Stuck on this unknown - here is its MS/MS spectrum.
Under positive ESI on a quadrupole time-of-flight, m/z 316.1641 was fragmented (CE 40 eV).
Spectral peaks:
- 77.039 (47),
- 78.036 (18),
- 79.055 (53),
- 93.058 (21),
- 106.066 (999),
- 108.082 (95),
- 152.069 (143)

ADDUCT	[M+H]+
NEUTRAL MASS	315.1558
FORMULA	C15H20F3N3O
RDBE	6
GROUPS	amide, secondary amine, pyridine, piperidine, trifluoromethyl
SMILES	CC(=O)N1CC(NCc2cccnc2C)CCC1C(F)(F)F
